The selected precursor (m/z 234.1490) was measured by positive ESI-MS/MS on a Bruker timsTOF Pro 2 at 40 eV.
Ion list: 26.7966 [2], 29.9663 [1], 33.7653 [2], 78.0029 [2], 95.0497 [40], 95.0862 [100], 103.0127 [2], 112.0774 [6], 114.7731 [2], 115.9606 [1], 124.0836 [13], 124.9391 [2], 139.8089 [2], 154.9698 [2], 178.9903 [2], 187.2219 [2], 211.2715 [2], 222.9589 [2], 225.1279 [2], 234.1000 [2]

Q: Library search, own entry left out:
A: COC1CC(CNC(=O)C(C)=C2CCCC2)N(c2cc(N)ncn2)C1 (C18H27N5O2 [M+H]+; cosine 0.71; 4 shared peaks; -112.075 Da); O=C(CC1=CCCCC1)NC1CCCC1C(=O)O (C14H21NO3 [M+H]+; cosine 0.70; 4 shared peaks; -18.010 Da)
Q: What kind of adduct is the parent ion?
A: [M+H-CH3OH]+
Q: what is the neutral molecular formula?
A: C15H23NO3
Q: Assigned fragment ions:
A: 112.0774 C6H10NO+, 95.0862 C7H11+, 95.0497 C6H7O+
Q: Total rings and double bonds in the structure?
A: 5
Q: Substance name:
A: methyl 3-[2-(cyclohex-1-en-1-yl)acetamido]-3-cyclopropylpropanoate
Q: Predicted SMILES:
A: N(C(=O)CC1=CCCCC1)C(CC(=O)OC)C1CC1
